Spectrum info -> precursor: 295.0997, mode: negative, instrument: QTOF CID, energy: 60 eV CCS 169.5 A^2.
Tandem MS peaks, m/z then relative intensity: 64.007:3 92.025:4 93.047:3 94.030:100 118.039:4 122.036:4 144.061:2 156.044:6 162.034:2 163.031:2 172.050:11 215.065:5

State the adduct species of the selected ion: [M-H]-. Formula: C16H13FN4O. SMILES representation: Cc1cc(NC(=O)c2ccc(F)cc2)n(-c2ccccn2)n1.
